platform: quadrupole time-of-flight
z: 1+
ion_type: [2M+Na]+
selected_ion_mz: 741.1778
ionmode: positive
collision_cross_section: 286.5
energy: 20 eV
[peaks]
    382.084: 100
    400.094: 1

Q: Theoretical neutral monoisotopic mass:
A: 359.0940
Q: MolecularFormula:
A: C17H17N3O4S
